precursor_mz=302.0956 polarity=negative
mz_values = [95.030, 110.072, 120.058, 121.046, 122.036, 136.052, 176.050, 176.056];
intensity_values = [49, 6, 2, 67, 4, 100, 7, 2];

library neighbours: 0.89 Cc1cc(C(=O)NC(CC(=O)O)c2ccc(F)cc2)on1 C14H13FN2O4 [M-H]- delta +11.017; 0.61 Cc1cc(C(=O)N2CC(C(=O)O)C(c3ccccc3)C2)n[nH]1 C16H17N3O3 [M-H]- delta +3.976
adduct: [M-H]-
formula: C15H14FN3O3
fragments: 136.052 C6H6N3O-, 121.046 C8H6F-, 95.030 C6H4F-
groups: lactone, amide, benzene ring, pyrazole, aryl fluoride
smiles: Cc1n[nH]c(C)c1NC(=O)C1Cc2ccc(F)cc2C(=O)O1
instrument: Bruker timsTOF Pro 2
collision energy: 40 eV
ccs: 171.6
